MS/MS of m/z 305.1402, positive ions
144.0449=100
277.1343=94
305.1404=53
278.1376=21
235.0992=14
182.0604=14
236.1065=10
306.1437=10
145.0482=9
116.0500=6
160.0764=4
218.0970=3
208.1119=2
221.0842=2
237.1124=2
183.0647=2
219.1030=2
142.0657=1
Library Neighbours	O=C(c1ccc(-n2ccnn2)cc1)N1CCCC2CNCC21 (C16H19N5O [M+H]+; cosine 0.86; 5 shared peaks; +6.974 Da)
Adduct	[M+H]+
Neutral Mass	304.1324
Candidate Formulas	C18H16N4O (+1.7 ppm), C11H13FN10 (+6.8 ppm), C13H22FN2O3P (-7.5 ppm), C10H23ClF2N4S (+9.6 ppm); 35 CHNOPSFCl formulas within 10 ppm
Formula	C18H16N4O
Fragments	236.1065 C16H14NO+; 235.0992 C14H11N4+; 218.0970 C16H12N+; 160.0764 C10H10NO+; 144.0449 C9H6NO+; 116.0500 C8H6N+
Smiles	Cc1cccc2c1CCN2C(=O)c1cccc(-n2ccnn2)c1
Instrument	Bruker timsTOF Pro 2
Collision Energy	20 eV
Ccs	175.6
